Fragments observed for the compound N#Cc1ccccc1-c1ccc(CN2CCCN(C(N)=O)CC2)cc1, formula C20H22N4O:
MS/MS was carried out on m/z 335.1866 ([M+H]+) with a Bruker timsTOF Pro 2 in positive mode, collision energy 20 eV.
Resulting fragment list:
192.081 : 8 [C14H10N+]
290.129 : 3 [C18H16N3O+]
292.181 : 100 [C19H22N3+]
Ion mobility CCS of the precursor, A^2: 178.8
